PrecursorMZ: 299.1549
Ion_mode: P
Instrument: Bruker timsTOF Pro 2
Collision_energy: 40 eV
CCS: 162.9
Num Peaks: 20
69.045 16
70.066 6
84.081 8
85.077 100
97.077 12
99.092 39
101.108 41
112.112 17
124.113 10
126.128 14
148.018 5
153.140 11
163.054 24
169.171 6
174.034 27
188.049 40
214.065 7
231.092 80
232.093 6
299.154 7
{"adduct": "[M+H]+", "formula": "C13H22N4O2S", "rdbe": "5", "groups": "tertiary amine, sulfonamide, piperazine, imidazole", "smiles": "CC1CN(S(=O)(=O)c2ncc[nH]2)CCN1C1CCCC1", "name": "1-cyclopentyl-4-(1H-imidazole-2-sulfonyl)-2-methylpiperazine"}
